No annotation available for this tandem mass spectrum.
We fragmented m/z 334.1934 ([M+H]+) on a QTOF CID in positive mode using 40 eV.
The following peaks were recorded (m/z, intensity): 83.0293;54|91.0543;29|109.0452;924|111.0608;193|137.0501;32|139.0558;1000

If [M+H]+ is correct, the neutral compound is 334.1934 - 1.0073 = 333.1861 Da.
28 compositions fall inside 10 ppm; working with C18H24FN3O2 (+2.6 ppm; RDBE 8).
Assigned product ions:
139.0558 C8H8FO+, loss of C10H17N3O
111.0608 C7H8F+, loss of C11H17N3O2
109.0452 C7H6F+, loss of C11H19N3O2; fluorobenzyl
83.0293 C5H4F+, loss of C13H21N3O2
Pieces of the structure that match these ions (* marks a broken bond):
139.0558 *Cc1cc(F)ccc1OC
111.0608 *Cc1cc(F)ccc1*
109.0452 *Cc1cc(F)ccc1*
Identity: 2-(5-{1-[(5-fluoro-2-methoxyphenyl)methyl]piperidin-4-yl}-1H-pyrazol-1-yl)ethan-1-ol, C18H24FN3O2, structure COc1ccc(F)cc1CN1CCC(c2ccnn2CCO)CC1.
